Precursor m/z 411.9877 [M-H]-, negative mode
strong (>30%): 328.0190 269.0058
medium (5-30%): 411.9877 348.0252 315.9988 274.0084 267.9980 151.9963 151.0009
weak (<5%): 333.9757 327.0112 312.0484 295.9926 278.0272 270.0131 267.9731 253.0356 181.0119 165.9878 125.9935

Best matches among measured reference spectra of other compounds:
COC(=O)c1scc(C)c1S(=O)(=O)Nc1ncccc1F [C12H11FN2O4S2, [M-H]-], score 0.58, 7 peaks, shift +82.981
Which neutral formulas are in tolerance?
C20H12ClNO3S2 (+0.6 ppm), C17H13ClFNO4S2 (-2.1 ppm), C9H12Cl2F3N5O4S (+2.6 ppm), C21H5ClFN5S (+2.8 ppm), C10H4F5N7O4S (-3.8 ppm); 118 CHNOPSFCl formulas within 5 ppm
Deduce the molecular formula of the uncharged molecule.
C17H13ClFNO4S2
Which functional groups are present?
ester; methoxy; aniline nitrogen; sulfonamide; benzene ring; thiophene; aryl fluoride
SMILES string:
COC(=O)c1sc2cccc(F)c2c1S(=O)(=O)Nc1ccc(C)c(Cl)c1
Which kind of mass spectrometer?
Orbitrap ID-X, MSn scans merged into one pseudo-MS2
Collision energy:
stepped or merged NCE 20/30/40/60
